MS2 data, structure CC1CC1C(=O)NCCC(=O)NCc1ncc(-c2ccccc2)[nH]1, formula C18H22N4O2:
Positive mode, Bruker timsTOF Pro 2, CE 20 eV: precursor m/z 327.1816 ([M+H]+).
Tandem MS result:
- tall (over 30%): 157.076 [C10H9N2+],327.182 [C18H23N4O2+]
- medium (5 to 30%): 154.087 [C8H12NO2+],174.103 [C10H12N3+],228.114 [C13H14N3O+],245.140 [C13H17N4O+]
- short (up to 5%): 83.050 [C5H7O+],153.103 [C8H13N2O+],171.113 [C8H15N2O2+]
Ion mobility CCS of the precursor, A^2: 180.0
